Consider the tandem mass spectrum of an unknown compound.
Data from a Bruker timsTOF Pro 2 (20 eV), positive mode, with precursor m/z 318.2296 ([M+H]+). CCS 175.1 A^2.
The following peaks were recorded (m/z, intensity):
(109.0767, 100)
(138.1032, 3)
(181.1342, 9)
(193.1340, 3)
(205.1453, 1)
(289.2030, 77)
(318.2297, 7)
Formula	C17H27N5O
Smiles	CCn1nccc1C1OCCCC1CNCc1c(C)cnn1C
